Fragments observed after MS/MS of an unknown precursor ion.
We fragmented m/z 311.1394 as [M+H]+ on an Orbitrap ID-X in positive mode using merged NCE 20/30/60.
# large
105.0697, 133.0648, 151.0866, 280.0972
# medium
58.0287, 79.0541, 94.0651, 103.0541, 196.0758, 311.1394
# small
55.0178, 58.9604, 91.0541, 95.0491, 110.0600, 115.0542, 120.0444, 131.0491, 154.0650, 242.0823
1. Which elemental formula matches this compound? C18H18N2O3
2. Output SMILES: CNC(=O)c1cccc(NC(=O)C2CCOc3ccccc32)c1
